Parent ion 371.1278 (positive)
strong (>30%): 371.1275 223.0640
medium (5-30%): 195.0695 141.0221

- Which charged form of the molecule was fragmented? [M+H]+
- Neutral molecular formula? C19H19ClN4O2
- Best-matching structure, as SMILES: COc1ccc(-c2noc(C3CCN(c4ccc(Cl)cn4)CC3)n2)cc1
- Compound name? 5-chloro-2-{4-[3-(4-methoxyphenyl)-1,2,4-oxadiazol-5-yl]piperidin-1-yl}pyridine
- Which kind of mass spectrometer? Bruker timsTOF Pro 2
- Collision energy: 20 eV
- Collision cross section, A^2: 180.8
